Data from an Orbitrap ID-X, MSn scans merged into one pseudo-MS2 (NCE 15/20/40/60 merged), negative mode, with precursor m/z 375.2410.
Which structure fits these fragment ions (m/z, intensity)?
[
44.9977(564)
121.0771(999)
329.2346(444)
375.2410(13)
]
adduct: [M+HCOO]-
candidate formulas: C19H30N4O (+2.5 ppm), C9H28F2N10O (+3.7 ppm), C19H38S2 (+3.9 ppm); 6 CHNOPSFCl formulas within 5 ppm
formula: C19H30N4O
smiles: Cc1ccc(NC(=O)NCC2CCCN2C2CCCCC2)c(C)n1
